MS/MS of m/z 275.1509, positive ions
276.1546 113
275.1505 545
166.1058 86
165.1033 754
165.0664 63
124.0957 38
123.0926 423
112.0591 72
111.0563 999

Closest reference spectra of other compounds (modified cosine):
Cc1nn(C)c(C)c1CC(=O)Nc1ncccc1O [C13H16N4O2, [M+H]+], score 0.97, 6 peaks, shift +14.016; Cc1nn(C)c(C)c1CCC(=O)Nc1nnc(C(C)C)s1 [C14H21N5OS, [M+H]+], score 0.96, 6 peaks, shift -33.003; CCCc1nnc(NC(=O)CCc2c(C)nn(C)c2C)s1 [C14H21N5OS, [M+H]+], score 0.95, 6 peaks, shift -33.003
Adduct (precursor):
[M+H]+
Q: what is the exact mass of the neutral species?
274.1430
Which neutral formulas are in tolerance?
C14H18N4O2 (+2.4 ppm), C13H22O6 (+7.2 ppm), C11H22N4O2S (-9.9 ppm); 13 CHNOPSFCl formulas within 10 ppm
Anyone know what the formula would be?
C14H18N4O2
Determine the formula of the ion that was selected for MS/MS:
C14H19N4O2+
What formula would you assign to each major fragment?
165.1033 C9H13N2O+; 165.0664 C8H9N2O2+; 123.0926 C7H11N2+; 111.0563 C5H7N2O+
Please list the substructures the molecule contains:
amide, pyridine, pyrazole
SMILES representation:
Cc1nn(C)c(C)c1CCC(=O)Nc1ncccc1O
Instrument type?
Bruker timsTOF Pro 2
Energy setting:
20 eV
Collision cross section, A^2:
156.3
